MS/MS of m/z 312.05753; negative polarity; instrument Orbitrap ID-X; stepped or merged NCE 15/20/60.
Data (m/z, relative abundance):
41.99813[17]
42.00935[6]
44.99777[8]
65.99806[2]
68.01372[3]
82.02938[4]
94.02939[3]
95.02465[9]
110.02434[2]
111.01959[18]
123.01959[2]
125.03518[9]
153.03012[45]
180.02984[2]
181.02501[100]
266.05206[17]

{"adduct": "[M+HCOO]-", "formula": "C9H9N5O5", "fragments": "266.05206 C9H8N5O5-, 181.02501 C7H5N2O4-, 153.03012 C6H5N2O3-, 125.03518 C5H5N2O2-, 111.01959 C4H3N2O2-, 95.02465 C4H3N2O-, 42.00935 N3-, 41.99813 CNO-", "neutral_losses": "CH2O2 (formic acid from the adduct) to 266.05206", "diagnostic_ions": "41.99813 = cyanate", "rdbe": "8", "smiles": "[N-]=[N+]=NC1(CO)OC2C(Oc3nc(=O)ccn32)C1O"}
